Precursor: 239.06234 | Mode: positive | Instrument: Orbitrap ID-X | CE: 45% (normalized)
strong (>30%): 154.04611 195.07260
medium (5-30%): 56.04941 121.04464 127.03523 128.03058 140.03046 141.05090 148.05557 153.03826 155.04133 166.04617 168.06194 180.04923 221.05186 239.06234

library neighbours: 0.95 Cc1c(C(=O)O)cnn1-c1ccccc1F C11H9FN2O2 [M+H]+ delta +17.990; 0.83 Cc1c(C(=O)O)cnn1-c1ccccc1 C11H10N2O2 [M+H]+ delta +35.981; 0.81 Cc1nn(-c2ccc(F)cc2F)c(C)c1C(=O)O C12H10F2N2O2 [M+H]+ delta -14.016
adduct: [M+H]+
candidate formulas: C11H8F2N2O2 (-1.3 ppm), C6H14N4O2S2 (-3.2 ppm), C7H15N2O3PS (+4.0 ppm); 9 CHNOPSFCl formulas within 5 ppm
formula: C11H8F2N2O2
precursor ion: C11H9F2N2O2+
fragments: 221.05186 C11H7F2N2O+; 195.07260 C10H9F2N2+; 180.04923 C9H6F2N2+
rdbe: 8
smiles: Cc1c(C(=O)O)cnn1-c1ccc(F)cc1F
